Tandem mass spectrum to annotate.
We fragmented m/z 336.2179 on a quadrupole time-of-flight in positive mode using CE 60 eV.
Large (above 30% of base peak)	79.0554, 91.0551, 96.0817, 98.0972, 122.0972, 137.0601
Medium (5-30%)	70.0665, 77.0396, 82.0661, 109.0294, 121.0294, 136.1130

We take [M+H]+, so the intact neutral weighs 336.2179 - 1.0073 = 335.2106 Da.
The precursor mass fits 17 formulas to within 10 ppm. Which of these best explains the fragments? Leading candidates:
C20H25N5 -1.1 ppm, 79%
C19H29NO4 +2.9 ppm, 100%
C17H26FN5O -4.5 ppm, 88%
Alternative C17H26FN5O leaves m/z 121.0294 unexplained; C19H29NO4 annotates it as C7H5O2+.
Note: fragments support C19H29NO4 best. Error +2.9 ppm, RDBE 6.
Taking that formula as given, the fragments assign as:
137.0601 C8H9O2+, loss of C11H21NO2
122.0972 C8H12N+, loss of C11H18O4
98.0972 C6H12N+, loss of C13H18O4
96.0817 C6H10N+, loss of C13H20O4
91.0551 C7H7+, loss of C12H23NO4
79.0554 C6H7+, loss of C13H23NO4
70.0665 C4H8N+, loss of C15H22O4; pyrrolinium (proline/pyrrolidine immonium)
Parts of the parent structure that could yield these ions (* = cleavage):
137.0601 *Oc1ccccc1OCC
98.0972 *CCN1CCCC1*
96.0817 *CCN1CCCC1*
79.0554 *c1ccccc1*
Record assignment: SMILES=CCOc1ccccc1OCCN1CCCC1C1COCCC1O; formula=C19H29NO4
